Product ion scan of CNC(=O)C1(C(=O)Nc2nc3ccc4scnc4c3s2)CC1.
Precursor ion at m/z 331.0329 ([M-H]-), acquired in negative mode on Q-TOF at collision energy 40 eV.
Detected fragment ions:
minor (up to 5%): [204.9780; 173.0054]
moderate (5 to 30%): [178.9739; 220.0010 [C9H6N3S2-]]
major (over 30%): [205.9849 [C8H4N3S2-]]
Collision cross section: 178.3
